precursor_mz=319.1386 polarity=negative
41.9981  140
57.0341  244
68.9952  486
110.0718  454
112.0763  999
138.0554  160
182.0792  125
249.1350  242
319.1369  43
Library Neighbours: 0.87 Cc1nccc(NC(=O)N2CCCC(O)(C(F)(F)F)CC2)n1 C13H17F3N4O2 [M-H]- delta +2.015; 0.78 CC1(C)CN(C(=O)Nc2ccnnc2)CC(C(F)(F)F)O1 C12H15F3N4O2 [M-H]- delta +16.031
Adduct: [M-H]-
Candidate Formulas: C13H19F3N4O2 (-0.4 ppm), C14H24O8 (-3.9 ppm), C10H20F4N4O3 (-4.0 ppm), C10H20N6O6 (+4.5 ppm), C9H21N8O3P (-4.8 ppm); 18 CHNOPSFCl formulas within 5 ppm
Formula: C13H19F3N4O2
Fragments: 112.0763 C6H10NO-; 110.0718 C5H8N3-; 68.9952 CF3-
Diagnostic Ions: 41.9981 = cyanate
Smiles: Cc1cc(NC(=O)N2CCCC(O)(C(F)(F)F)CC2)n(C)n1
Instrument: Orbitrap ID-X
Collision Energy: 30% (normalized)
